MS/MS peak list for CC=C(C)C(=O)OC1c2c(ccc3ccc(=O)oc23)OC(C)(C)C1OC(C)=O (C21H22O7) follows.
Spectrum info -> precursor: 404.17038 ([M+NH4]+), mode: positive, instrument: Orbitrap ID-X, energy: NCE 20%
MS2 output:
227.07065 38
245.08124 96
287.09183 100
